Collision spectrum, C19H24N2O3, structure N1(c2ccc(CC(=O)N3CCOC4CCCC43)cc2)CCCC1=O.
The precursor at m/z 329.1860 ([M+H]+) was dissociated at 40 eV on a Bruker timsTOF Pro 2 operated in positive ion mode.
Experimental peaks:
peak_mz <- c(84.0813, 106.0655, 110.0969, 128.1073, 131.0858, 174.0919, 202.0865)
height <- c(21, 58, 52, 583, 43, 1000, 34)
label <- c("C5H10N+", "C7H8N+", "C7H12N+", "C7H14NO+", "C10H11+", "C11H12NO+", "C12H12NO2+")
Collision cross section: 186.7
